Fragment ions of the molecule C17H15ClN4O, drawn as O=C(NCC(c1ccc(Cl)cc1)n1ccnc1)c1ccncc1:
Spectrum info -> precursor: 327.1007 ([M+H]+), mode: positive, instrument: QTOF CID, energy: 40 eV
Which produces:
69.045:18 78.034:39 106.029:100 169.089:3 204.058:8 231.069:13 259.064:3
